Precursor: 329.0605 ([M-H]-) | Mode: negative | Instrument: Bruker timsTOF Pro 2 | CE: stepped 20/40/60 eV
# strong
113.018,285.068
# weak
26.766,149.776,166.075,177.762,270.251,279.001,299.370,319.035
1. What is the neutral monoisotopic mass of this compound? 330.0674
2. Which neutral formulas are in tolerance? C16H14N2O4S (+1.1 ppm), C8H15F5N2O4S (+1.5 ppm), C11H21Cl2N2O3P (+3.3 ppm), C13H16Cl2N4O2 (+8.3 ppm), C14H13F3N2O2S (+8.5 ppm); 92 CHNOPSFCl formulas within 10 ppm
3. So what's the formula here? C16H14N2O4S
4. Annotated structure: Cc1c(C(=O)NCc2nc(C(=O)O)cs2)oc2c(C)cccc12
